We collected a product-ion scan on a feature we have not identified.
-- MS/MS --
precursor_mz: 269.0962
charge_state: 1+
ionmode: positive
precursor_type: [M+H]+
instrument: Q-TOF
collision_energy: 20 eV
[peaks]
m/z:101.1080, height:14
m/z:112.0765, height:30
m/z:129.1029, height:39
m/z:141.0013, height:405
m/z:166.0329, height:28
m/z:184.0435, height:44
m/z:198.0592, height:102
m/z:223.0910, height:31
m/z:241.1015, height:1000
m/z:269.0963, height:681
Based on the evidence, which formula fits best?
C12H16N2O3S
Structure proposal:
CC1(C)C(=O)NCCN1Cc1ccsc1C(=O)O
